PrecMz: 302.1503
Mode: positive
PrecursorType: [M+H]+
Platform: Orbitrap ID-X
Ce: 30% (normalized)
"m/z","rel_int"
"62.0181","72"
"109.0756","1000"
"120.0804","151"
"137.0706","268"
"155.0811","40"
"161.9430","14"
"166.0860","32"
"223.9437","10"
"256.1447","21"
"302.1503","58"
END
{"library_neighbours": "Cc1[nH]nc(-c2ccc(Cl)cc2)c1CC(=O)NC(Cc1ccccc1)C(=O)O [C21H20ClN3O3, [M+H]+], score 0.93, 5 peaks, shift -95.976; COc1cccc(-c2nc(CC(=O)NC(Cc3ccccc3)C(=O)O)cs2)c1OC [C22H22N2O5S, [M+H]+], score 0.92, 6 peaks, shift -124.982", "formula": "C16H19N3O3", "precursor_ion": "C16H20N3O3+", "diagnostic_ions": "120.0804 = phenylalanine immonium", "rdbe": "9", "smiles": "Cc1n[nH]c(C)c1CC(=O)NC(Cc1ccccc1)C(=O)O"}
